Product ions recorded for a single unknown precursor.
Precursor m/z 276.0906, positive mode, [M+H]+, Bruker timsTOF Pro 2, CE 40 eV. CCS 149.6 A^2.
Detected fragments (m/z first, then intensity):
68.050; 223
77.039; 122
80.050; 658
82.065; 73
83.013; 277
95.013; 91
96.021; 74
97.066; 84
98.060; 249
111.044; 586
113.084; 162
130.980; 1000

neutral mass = 275.0827
precursor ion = C11H18NO5S+
fragments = 130.980 C4H3O3S+, 113.084 C6H11NO+, 111.044 C6H7O2+, 98.060 C5H8NO+, 97.066 C6H9O+, 80.050 C5H6N+, 77.039 C6H5+, 68.050 C4H6N+
formula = C11H17NO5S
rdbe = 4
groups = methoxy; sulfonamide; pyrrolidine; furan
smiles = c1ccoc1S(=O)(=O)N1CC(OC)CC1COC
name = (2S,4R)-1-(furan-2-sulfonyl)-4-methoxy-2-(methoxymethyl)pyrrolidine
